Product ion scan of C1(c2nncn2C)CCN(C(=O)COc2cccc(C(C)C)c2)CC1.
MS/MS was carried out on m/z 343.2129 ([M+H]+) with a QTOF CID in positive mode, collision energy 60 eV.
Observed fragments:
MEDIUM: 82.0657 84.0563 96.0814 119.0862 150.1036 207.1251. TALL: 91.0549 110.0720.
